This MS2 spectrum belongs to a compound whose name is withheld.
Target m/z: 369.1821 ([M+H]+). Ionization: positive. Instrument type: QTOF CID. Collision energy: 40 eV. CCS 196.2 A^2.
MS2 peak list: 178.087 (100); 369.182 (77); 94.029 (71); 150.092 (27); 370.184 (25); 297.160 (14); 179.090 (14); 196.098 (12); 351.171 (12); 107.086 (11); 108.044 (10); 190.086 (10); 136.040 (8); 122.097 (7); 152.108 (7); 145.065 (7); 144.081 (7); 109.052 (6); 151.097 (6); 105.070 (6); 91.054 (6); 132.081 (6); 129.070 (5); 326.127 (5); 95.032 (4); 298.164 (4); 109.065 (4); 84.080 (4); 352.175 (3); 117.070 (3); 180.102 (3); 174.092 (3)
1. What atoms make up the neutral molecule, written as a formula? C21H24N2O4
2. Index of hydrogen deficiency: 11
3. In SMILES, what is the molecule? CC(C)Cc1cc(C(=O)N2CC(C(=O)O)C(c3ccccc3)C2)cc(O)n1
4. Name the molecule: (3S,4R)-1-[2-hydroxy-6-(2-methylpropyl)pyridine-4-carbonyl]-4-phenylpyrrolidine-3-carboxylic acid
